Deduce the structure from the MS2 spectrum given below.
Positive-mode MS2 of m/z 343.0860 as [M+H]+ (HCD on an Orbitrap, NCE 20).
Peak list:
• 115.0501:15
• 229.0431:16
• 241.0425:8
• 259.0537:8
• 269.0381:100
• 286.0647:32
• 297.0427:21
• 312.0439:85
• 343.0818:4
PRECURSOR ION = C16H15N4O3S+
FRAGMENTS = 312.0439 C15H10N3O3S+; 286.0647 C14H12N3O2S+; 269.0381 C14H9N2O2S+; 229.0431 C12H9N2OS+; 115.0501 C4H7N2O2+
NEUTRAL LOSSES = CH5N (methylamine) to 312.0439
FORMULA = C16H14N4O3S
SMILES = CNC(=O)NC(=O)Cn1cnc2sc(-c3ccccc3)cc2c1=O
